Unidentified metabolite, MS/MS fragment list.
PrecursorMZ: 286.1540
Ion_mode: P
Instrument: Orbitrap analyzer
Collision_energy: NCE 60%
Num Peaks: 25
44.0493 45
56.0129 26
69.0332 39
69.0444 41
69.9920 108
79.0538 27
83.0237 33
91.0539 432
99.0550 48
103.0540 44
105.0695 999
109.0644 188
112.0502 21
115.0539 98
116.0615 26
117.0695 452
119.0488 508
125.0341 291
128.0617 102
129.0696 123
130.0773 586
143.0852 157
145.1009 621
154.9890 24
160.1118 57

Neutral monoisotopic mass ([M+H]+): 286.1540 - 1.0073 = 285.1467 Da
11 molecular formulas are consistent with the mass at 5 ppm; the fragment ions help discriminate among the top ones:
C11H20ClN7 -0.5 ppm, 65%
C9H16FN9O +1.9 ppm, 92%
C16H19N3O2 -3.5 ppm, 100%
C7H21FN7O2P -3.9 ppm, 76%
The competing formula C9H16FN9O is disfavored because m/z 125.0341, explained by C16H19N3O2 as C5H5N2O2+, is not a subformula ion of it.
Fragment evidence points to C16H19N3O2; deviation -3.5 ppm, 9 rings plus double bonds.
What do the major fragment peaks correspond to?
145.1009 C11H13+, loss of C5H7N3O2
143.0852 C11H11+, loss of C5H9N3O2
130.0773 C10H10+, loss of C6H10N3O2
125.0341 C5H5N2O2+, loss of C11H15N
117.0695 C9H9+, loss of C7H11N3O2
105.0695 C8H9+, loss of C8H11N3O2
91.0539 C7H7+, loss of C9H13N3O2; benzyl/tropylium
The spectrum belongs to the C16H19N3O2 compound c1ccc(C)c(C2CCN(C(=O)Nc3cc(C)on3)C2)c1.
